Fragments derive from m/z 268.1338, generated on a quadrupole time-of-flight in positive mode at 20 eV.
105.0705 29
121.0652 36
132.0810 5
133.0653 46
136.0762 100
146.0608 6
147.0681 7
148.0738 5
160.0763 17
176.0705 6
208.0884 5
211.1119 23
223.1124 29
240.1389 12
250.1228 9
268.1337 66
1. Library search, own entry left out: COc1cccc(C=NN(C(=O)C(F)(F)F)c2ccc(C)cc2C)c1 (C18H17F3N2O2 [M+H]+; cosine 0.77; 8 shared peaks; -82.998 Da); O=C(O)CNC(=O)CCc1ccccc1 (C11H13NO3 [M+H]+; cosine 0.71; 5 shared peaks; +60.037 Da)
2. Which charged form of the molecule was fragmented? [M+H]+
3. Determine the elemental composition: C17H17NO2
4. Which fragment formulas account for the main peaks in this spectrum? 136.0762 C8H10NO+, 133.0653 C9H9O+, 121.0652 C8H9O+
5. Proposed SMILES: c1c(CNC(=O)C2Cc3ccccc32)cccc1OC
